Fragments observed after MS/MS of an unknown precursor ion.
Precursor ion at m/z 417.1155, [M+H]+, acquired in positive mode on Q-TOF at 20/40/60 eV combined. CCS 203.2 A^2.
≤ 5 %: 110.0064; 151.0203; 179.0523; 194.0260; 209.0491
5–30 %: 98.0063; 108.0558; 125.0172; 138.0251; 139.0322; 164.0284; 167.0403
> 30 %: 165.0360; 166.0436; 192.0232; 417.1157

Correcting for [M+H]+, the parent compound comes out at 417.1155 - 1.0073 = 416.1082 Da.
237 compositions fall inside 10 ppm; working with C20H21ClN4O2S (+2.0 ppm; RDBE 12).
Fragment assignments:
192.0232 C8H6N3OS+, loss of C12H16ClNO
166.0436 C7H8N3S+, loss of C13H14ClNO2
164.0284 C7H6N3S+, loss of C13H16ClNO2
125.0172 C5H5N2S+, loss of C15H17ClN2O2
The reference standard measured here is N-{[4-(3-chlorophenyl)oxan-4-yl]methyl}-2-(1-methyl-1H-pyrazol-4-yl)-1,3-thiazole-5-carboxamide, C20H21ClN4O2S, Cn1cc(-c2ncc(C(=O)NCC3(c4cccc(Cl)c4)CCOCC3)s2)cn1.
